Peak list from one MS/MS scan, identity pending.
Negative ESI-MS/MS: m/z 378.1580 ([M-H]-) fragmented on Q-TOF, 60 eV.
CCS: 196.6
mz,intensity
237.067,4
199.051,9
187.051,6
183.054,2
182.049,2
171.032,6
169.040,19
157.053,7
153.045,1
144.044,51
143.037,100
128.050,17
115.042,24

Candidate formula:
C20H21N5O3
Assigned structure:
Cn1ccnc1CN(C(=O)CNC(=O)c1cnc2ccccc2c1O)C1CC1
